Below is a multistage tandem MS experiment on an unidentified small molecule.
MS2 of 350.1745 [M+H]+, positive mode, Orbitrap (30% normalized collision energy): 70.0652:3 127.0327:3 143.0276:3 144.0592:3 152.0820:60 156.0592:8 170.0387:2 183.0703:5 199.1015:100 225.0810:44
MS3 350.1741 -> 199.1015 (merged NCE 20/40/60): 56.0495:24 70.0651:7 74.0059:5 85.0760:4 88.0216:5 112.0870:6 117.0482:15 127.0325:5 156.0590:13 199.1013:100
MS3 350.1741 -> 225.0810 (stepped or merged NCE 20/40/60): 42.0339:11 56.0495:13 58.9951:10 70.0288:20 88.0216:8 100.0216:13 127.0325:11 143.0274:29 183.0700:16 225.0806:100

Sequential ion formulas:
C15H24N7OS+ -(C7H9N3O)-> C8H15N4S+
C15H24N7OS+ -(C6H11N3)-> C9H13N4OS+
FORMULA: C15H23N7OS
SMILES: CCc1nsc(N2CCN(C(=O)Nc3cn(C)nc3CC)CC2)n1
